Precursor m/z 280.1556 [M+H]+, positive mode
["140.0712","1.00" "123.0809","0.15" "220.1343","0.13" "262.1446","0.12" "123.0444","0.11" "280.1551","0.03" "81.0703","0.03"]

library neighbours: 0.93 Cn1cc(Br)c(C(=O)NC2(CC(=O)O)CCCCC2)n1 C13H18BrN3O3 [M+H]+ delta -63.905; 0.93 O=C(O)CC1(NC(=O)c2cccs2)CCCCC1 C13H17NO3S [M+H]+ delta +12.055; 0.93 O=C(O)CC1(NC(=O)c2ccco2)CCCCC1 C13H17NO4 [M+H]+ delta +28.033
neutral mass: 279.1471
formula: C15H21NO4
fragments: 220.1343 C13H18NO2+, 140.0712 C7H10NO2+, 123.0809 C8H11O+
neutral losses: C2H4O2 (acetic acid) to 220.1343
smiles: O=C(O)CC1(NC(=O)c2ccc(CC)o2)CCCCC1
instrument: Bruker timsTOF Pro 2
collision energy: 20 eV
